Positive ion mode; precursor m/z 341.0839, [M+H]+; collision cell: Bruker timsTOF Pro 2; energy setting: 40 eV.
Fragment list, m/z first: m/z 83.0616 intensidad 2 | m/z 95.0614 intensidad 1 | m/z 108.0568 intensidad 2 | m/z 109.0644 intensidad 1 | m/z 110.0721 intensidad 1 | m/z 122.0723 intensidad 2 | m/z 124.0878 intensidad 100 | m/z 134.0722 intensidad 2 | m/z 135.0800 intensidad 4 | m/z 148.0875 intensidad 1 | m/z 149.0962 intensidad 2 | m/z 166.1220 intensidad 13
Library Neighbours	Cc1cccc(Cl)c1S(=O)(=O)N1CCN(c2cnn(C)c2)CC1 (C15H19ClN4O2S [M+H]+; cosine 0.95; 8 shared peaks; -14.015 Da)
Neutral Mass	340.0761
Formula	C14H17ClN4O2S
Fragments	124.0878 C6H10N3+
Groups	sulfonamide; benzene ring; piperazine; pyrazole; aryl chloride
Name	1-(4-chlorobenzenesulfonyl)-4-(1-methyl-1H-pyrazol-4-yl)piperazine
Smiles	Cn1cc(N2CCN(S(=O)(=O)c3ccc(Cl)cc3)CC2)cn1
